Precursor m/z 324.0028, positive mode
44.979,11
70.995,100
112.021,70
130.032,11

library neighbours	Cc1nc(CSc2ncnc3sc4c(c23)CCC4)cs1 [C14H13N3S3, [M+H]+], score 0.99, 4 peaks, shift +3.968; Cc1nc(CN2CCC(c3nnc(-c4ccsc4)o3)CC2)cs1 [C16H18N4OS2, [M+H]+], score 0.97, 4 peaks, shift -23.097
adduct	[M+H]+
formula	C13H10ClN3OS2
fragments	112.021 C5H6NS+; 44.979 CHS+
name	2-(4-chlorophenyl)-5-{[(2-methyl-1,3-thiazol-4-yl)methyl]sulfanyl}-1,3,4-oxadiazole
smiles	Cc1nc(CSc2nnc(-c3ccc(Cl)cc3)o2)cs1
instrument	Orbitrap ID-X
collision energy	NCE 60%
